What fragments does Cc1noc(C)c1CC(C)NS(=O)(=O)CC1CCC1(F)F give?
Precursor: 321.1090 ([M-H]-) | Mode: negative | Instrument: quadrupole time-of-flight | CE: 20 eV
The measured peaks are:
69.0340 = 3
110.0611 = 4
153.1030 = 64
217.0646 = 100
217.1353 = 5
301.1020 = 52
321.1085 = 19
Collision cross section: 176.9
